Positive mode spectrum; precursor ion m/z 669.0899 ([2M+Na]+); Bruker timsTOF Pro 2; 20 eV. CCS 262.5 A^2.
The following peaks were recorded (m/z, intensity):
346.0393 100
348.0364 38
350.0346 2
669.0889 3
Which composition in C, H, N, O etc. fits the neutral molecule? C14H14ClN3O2S. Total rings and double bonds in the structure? 9.
